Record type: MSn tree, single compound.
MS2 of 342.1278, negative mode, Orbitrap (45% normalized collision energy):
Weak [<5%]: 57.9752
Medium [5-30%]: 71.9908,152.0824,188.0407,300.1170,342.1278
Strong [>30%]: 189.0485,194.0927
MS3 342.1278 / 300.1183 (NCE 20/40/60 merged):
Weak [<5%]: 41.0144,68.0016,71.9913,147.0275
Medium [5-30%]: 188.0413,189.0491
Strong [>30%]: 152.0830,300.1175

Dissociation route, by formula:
C18H20N3O2S-, minus C2H2O gives C16H18N3OS-
ADDUCT: [M-H]-
FORMULA: C18H21N3O2S
SMILES: CC(=O)N1CCC(C(=O)Nc2nc(-c3ccccc3C)cs2)CC1
